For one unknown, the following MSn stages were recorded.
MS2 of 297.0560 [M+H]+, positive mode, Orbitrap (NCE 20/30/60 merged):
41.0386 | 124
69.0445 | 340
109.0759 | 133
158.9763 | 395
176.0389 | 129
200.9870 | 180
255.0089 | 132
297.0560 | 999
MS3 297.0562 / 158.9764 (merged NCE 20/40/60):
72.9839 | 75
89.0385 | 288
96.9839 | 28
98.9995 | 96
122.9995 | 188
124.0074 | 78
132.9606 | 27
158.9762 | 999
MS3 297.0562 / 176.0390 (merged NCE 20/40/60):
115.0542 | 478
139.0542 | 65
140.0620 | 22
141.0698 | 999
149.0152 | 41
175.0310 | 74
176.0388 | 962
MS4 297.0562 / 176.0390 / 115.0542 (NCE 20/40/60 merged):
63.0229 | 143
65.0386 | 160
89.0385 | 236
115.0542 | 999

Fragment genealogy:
C14H15Cl2N2O+, minus C7H10N2O gives C7H5Cl2+
C14H15Cl2N2O+, minus C3H6ClN2O gives C11H9Cl+
Q: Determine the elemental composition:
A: C14H14Cl2N2O
Q: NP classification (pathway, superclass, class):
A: Alkaloids; Histidine alkaloids; Imidazole alkaloids
Q: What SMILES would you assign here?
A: C=CCOC(Cn1ccnc1)c1ccc(Cl)cc1Cl
Q: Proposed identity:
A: Enilconazole
